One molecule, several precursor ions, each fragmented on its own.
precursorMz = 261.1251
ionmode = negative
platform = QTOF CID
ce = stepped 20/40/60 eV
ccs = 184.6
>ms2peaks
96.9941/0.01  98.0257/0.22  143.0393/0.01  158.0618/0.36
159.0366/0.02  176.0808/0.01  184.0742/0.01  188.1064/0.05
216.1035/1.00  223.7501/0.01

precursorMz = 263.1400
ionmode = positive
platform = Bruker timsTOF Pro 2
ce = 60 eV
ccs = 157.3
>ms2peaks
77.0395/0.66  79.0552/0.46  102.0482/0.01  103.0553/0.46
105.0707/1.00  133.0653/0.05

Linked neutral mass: 262.1324 from 261.1251 as [M-H]-, 262.1327 from 263.1400 as [M+H]+
FORMULA: C14H18N2O3
FRAGMENTS: from the [M+H]+ precursor, 133.0653 C9H9O+, 105.0707 C8H9+, 103.0553 C8H7+, 77.0395 C6H5+
SMILES: Cc1cccc(C)c1C(=O)N1CCC(O)(C(N)=O)C1
